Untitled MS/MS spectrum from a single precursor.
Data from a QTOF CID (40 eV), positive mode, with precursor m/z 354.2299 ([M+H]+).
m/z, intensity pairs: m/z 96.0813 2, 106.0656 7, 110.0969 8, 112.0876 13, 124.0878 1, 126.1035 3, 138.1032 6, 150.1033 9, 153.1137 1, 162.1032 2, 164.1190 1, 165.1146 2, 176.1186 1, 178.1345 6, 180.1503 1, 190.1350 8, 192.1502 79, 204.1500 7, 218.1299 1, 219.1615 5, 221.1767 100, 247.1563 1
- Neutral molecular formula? C20H27N5O
- Structure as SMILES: CC(C)c1n[nH]c(C2CN(C(=O)c3[nH]ccc3C3CC3)CC2C2CC2)n1
